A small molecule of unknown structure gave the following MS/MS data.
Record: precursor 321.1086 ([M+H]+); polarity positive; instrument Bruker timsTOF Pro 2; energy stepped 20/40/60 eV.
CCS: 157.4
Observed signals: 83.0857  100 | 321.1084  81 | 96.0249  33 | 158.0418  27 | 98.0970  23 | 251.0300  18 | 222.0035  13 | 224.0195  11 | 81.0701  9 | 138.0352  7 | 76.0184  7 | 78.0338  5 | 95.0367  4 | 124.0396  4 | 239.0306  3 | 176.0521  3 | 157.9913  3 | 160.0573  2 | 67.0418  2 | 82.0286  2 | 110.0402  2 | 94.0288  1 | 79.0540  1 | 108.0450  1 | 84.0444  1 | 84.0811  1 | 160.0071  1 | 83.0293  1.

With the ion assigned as [M+H]+, the free molecule has mass 321.1086 - 1.0073 = 320.1013.
Even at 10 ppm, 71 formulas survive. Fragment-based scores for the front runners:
C13H16ClF3N4 -0.7 ppm, 96%
C11H12F4N6O +1.4 ppm, 99%
C13H18F2N2O3S +2.2 ppm, 100%
C9H17FN8S2 +3.6 ppm, 99%
C14H11F3N6 +5.0 ppm, 92%
Note: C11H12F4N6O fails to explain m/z 157.9913, but C13H18F2N2O3S accounts for it as C5H4NO3S+.
Record: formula C13H18F2N2O3S; mass accuracy +2.2 ppm; RDBE 5; chosen by fragment support.
What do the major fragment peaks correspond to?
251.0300 C8H9F2N2O3S+, loss of C5H10
224.0195 C7H8F2NO3S+, loss of C6H11N
222.0035 C7H6F2NO3S+, loss of C6H13N
158.0418 C7H6F2NO+, loss of C6H13NO2S
138.0352 C7H5FNO+, loss of C6H14FNO2S
98.0970 C6H12N+, loss of C7H7F2NO3S
83.0857 C6H11+, loss of C7H8F2N2O3S
81.0701 C6H9+, loss of C7H10F2N2O3S
76.0184 C5H2N+, loss of C8H17F2NO3S
Annotation: c1cnc(OCC(F)F)c(S(=O)(=O)N2CCCC2(C)C)c1, C13H18F2N2O3S
